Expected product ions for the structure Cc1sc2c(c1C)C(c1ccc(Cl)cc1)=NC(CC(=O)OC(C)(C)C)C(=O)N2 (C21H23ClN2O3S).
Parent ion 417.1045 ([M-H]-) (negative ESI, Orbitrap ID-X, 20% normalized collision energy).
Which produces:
(417.1044,1000)
(274.0090,145)
(142.0865,119)
(343.0299,62)
(140.0712,27)
(317.0515,24)
